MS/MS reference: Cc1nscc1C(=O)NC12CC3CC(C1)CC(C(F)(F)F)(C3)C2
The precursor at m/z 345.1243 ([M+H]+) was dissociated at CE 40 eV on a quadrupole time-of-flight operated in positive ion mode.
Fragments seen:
100.022 22 C4H6NS+
107.086 5
109.040 17
147.042 8 C7H6F3+
161.058 20 C8H8F3+
175.074 9 C9H10F3+
203.105 100 C11H14F3+
345.125 22 C16H20F3N2OS+
